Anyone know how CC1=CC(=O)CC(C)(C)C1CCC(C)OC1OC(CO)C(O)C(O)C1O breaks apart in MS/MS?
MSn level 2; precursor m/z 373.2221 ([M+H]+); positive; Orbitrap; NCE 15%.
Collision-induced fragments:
- large (above 30% of base peak): 193.159, 211.170
- medium (5-30%): 109.101, 119.086, 135.117, 175.149
